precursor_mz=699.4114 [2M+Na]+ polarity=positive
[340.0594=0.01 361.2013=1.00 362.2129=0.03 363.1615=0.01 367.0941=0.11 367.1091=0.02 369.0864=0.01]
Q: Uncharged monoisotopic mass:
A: 338.2107
Q: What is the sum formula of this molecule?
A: C20H26N4O
Q: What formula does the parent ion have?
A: C40H52N8NaO2+
Q: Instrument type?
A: Bruker timsTOF Pro 2
Q: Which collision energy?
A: 60 eV
Q: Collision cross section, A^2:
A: 253.6
